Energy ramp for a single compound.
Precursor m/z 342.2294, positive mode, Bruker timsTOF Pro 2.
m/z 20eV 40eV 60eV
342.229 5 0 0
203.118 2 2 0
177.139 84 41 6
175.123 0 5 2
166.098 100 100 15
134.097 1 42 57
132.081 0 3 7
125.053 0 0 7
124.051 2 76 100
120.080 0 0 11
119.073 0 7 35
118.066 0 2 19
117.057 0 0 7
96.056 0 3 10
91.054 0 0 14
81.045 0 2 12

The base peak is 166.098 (C8H12N3O+) when the collision energy is low and 124.051 (C5H6N3O+) when it is high.
Ion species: [M+H]+. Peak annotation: 177.139 C11H17N2+, 166.098 C8H12N3O+, 134.097 C9H12N+, 124.051 C5H6N3O+, 119.073 C8H9N+, 118.066 C8H8N+, 96.056 C4H6N3+, 91.054 C7H7+. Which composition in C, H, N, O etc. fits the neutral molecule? C19H27N5O. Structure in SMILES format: Cc1ccccc1N1CCN(C(=O)Nc2cn(C)nc2C(C)C)CC1.
